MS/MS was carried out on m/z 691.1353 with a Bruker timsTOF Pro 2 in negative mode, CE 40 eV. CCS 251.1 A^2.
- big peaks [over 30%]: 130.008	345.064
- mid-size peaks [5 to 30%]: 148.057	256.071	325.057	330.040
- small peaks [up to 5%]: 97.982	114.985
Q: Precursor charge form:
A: [2M-H]-
Q: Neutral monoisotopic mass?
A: 346.0711
Q: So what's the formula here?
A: C13H13F3N4O2S
Q: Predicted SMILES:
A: c1(CC(F)(F)F)ccccc1CNC(=O)Nc1nnc(OC)s1
